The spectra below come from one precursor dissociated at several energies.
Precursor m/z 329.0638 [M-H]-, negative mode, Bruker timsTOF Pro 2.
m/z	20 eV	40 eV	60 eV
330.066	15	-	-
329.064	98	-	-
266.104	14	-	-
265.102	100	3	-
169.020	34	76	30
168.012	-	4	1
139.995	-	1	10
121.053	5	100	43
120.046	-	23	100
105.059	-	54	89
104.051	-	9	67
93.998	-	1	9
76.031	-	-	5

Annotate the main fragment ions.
169.020 C7H7NO2S-
Which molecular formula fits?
C13H18N2O4S2
Predicted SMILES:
CNS(=O)(=O)c1ccc(S(=O)(=O)N2CC=C(C)CC2)cc1
